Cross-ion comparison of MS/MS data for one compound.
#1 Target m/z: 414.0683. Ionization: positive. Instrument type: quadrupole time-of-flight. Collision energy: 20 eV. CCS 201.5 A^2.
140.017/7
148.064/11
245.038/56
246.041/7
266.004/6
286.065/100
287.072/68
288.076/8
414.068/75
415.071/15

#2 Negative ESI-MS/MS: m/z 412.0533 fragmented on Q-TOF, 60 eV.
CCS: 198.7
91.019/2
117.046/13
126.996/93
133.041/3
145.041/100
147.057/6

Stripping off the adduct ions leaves 413.0610 from 414.0683 as [M+H]+, 413.0606 from 412.0533 as [M-H]-.
Formula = C20H16ClN3O3S
Fragments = from the [M-H]- precursor, 147.057 C8H7N2O-; 145.041 C8H5N2O-; 133.041 C7H5N2O-; 126.996 C6H4ClO-; 117.046 C7H5N2-
Smiles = Cc1nc(COc2ccc(Cl)cc2)sc1C(=O)N1CC(=O)Nc2ccccc21
